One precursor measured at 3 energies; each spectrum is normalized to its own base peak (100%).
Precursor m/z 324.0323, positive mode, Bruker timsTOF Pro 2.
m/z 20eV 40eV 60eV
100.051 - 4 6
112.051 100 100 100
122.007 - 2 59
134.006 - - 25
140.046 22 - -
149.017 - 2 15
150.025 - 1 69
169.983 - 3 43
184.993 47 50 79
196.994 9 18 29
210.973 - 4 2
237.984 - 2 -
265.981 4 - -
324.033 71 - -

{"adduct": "[M+H]+", "fragments": "196.994 C8H6ClN2S+, 184.993 C7H6ClN2S+, 169.983 C7H5ClNS+, 150.025 C7H6N2S+, 149.017 C7H5N2S+, 140.046 C5H6N3O2+, 134.006 C7H4NS+, 112.051 C4H6N3O+", "formula": "C12H10ClN5O2S", "smiles": "Cn1cnn(CC(=O)Nc2nc3c(Cl)cccc3s2)c1=O"}
